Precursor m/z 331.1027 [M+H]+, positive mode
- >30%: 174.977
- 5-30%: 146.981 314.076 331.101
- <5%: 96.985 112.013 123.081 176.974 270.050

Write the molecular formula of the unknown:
C15H17ClF2N2O2
Assigned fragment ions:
314.076 C15H15ClF2NO2+, 270.050 C13H11ClF2NO+, 174.977 C7H2ClF2O+, 146.981 C6H2ClF2+
Annotation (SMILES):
NC(=O)CC1CCCN(C(=O)c2cc(F)c(Cl)cc2F)CC1
MS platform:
Bruker timsTOF Pro 2
Energy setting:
stepped 20/40/60 eV
CCS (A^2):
170.9
